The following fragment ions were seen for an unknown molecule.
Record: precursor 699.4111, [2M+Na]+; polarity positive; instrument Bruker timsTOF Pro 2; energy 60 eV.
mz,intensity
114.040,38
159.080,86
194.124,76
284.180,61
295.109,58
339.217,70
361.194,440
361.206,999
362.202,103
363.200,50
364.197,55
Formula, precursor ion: C40H52N8NaO2+. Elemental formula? C20H26N4O. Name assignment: 2-(6-methyl-1H-indol-3-yl)-N-[1-methyl-3-(3-methylbutyl)-1H-pyrazol-5-yl]acetamide. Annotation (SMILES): Cc1ccc2c(CC(=O)Nc3cc(CCC(C)C)nn3C)c[nH]c2c1.
